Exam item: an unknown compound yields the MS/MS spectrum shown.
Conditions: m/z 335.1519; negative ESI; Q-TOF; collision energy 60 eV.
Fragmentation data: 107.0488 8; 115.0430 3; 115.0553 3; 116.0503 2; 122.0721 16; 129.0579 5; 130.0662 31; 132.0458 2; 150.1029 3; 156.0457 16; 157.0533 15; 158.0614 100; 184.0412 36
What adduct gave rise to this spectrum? [M-H]-
Assigned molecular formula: C19H20N4O2
Structure, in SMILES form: c1ccc2cc(CC(=O)Nc3cc(C4CCC4)nn3C)c(=O)[nH]c2c1
Annotated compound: N-(3-cyclobutyl-1-methyl-1H-pyrazol-5-yl)-2-(2-oxo-1,2-dihydroquinolin-3-yl)acetamide
